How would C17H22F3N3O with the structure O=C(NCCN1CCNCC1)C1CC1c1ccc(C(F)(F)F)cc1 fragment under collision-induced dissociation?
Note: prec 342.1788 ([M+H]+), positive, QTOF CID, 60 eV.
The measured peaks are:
m/e        Int.       assignment
================================
165.0520   100.0
127.0552   63.8
193.0470   50.9       C11H7F2O+
195.0423   43.5       C11H6F3+
144.0580   40.7
185.0582   28.3       C10H8F3+
116.0630   26.6
145.0458   24.7
CCS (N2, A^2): 187.5
